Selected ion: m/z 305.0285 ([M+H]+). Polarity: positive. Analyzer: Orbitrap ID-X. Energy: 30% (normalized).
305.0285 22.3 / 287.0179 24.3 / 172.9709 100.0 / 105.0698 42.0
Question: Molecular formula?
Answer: C14H13BrN2O
Question: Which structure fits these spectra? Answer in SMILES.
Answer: Cc1ccccc1CC(=O)Nc1ccc(Br)cn1
